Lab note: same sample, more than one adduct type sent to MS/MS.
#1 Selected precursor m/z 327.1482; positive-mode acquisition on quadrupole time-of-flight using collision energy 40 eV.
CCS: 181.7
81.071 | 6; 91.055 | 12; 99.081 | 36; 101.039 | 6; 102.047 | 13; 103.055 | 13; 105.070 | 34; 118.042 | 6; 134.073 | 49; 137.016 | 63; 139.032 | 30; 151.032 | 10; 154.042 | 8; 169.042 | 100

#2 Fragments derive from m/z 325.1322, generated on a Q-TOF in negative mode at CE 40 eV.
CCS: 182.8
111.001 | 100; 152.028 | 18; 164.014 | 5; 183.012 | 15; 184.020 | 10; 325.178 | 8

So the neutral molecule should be 326.1409 from 327.1482 as [M+H]+, 326.1395 from 325.1322 as [M-H]-.
- Top-ranked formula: C16H23ClN2O3
- Annotate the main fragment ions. from the [M-H]- precursor, 152.028 C8H7ClN-; 111.001 C6H4Cl-
- SMILES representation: C1(CNC(=O)NC(COC)c2ccc(Cl)cc2)CCOCC1
